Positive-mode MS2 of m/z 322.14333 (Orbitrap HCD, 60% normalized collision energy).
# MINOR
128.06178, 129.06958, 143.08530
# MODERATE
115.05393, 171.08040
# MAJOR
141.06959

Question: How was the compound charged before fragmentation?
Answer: [M+H]+
Question: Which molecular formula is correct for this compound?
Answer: C20H19NO3
Question: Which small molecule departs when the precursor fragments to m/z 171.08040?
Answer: C8H9NO2
Question: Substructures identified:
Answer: carboxylic acid; methoxy; secondary amine; benzene ring
Question: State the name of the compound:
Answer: 4-({[(2-methoxy-1-naphthyl)methyl]amino}methyl)benzoic acid
Question: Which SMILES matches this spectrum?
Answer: COc1ccc2ccccc2c1CNCc1ccc(C(=O)O)cc1
